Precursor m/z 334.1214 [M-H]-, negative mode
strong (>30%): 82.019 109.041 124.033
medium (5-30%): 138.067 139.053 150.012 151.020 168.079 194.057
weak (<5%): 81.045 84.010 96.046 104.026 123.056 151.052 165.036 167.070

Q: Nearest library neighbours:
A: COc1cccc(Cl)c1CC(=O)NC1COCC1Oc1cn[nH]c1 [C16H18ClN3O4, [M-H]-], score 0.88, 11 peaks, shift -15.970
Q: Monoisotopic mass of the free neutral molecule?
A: 335.1281
Q: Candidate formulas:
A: C16H18FN3O4 (+1.6 ppm), C17H14FN7 (-2.4 ppm), C10H20F3N3O6 (-5.2 ppm), C9H23F2N5O2S2 (+7.6 ppm); 59 CHNOPSFCl formulas within 10 ppm
Q: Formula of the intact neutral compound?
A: C16H18FN3O4
Q: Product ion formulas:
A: 151.020 C8H4FO2-, 138.067 C6H8N3O-, 109.041 C5H5N2O-
Q: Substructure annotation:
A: amide; methoxy; benzene ring; pyrazole; aryl fluoride
Q: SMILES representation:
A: O1CC(NC(=O)Cc2cc(F)ccc2OC)C(Oc2cn[nH]c2)C1
Q: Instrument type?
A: Bruker timsTOF Pro 2
Q: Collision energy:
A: 40 eV
Q: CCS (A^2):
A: 173.6
